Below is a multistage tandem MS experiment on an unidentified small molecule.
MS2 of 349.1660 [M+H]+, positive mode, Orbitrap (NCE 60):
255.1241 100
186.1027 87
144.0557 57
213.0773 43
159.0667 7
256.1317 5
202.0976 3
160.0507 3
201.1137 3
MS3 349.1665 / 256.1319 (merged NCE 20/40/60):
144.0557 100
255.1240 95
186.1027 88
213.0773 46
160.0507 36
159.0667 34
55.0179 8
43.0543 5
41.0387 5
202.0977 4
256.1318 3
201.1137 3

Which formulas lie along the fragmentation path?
C20H21N4O2+, minus C6H5O gives C14H16N4O+
{"formula": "C20H20N4O2", "smiles": "CCCn1cnc2ccc(-c3noc(C(C)Oc4ccccc4)n3)cc21", "name": "6-[5-(1-PHENOXYETHYL)-1,2,4-OXADIAZOL-3-YL]-1-PROPYL-1H-1,3-BENZODIAZOLE"}
